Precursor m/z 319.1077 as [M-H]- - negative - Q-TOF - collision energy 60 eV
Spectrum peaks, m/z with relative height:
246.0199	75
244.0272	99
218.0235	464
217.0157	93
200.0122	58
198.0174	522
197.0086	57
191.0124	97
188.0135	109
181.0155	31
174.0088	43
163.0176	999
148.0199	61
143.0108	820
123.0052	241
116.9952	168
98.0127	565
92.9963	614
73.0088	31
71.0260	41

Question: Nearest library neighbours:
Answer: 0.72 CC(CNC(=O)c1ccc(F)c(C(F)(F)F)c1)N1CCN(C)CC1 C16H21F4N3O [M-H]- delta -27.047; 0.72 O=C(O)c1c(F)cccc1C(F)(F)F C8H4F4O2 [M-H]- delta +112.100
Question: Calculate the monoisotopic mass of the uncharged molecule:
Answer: 320.1148
Question: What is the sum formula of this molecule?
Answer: C14H16F4N2O2
Question: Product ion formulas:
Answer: 218.0235 C9H4F4NO-; 198.0174 C9H3F3NO-; 163.0176 C7H3F4-; 143.0108 C7H2F3-; 98.0127 C3H2N2O2-
Question: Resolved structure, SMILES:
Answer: FC(F)(F)c1cc(C(=O)NC(C(N)=O)C(C)(C)C)ccc1F
